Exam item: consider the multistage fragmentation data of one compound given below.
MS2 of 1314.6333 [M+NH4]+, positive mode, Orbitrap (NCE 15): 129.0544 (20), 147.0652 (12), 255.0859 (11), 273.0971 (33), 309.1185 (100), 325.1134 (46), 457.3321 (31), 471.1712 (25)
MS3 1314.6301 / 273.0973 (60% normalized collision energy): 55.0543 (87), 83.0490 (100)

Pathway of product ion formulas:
C60H100NO30+, minus C48H83NO23 gives C12H17O7+
State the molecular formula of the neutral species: C60H96O30. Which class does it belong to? Lipids and lipid-like molecules > Prenol lipids > Terpene glycosides. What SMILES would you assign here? CC1OC(OC2C(CO)OC(OCC3OC(OC(=O)C45CCC(C)(C)CC4C4=CCC6C7(C)CC(O)C(OC8OC(CO)C(O)C(O)C8O)C(C)(C(=O)O)C7CCC6(C)C4(C)CC5)C(OC4OC(CO)C(O)C(O)C4O)C(O)C3O)C(O)C2O)C(O)C(O)C1O.
